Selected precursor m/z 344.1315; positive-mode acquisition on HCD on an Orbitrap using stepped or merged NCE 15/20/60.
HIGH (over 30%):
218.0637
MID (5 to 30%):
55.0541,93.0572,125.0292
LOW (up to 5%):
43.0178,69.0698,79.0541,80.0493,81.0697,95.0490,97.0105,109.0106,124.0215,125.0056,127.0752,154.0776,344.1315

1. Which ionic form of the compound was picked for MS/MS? [M+H]+
2. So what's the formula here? C19H21NO3S
3. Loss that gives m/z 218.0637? C7H10O2
4. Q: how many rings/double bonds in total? 10
5. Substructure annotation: benzene ring
6. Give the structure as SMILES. c1ccccc1S(=O)(=NC(=O)C1CCOC(C)C1)c1ccccc1
